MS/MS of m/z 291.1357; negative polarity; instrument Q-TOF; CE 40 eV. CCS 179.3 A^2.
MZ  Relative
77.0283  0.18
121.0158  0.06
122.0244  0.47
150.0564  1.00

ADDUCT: [M-H]-
NEUTRAL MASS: 292.1423
FORMULA: C15H20N2O4
GROUPS: ester; amide; pyridine
SMILES: CCOC(=O)c1ccc(C(=O)NCC2CCCOC2)nc1
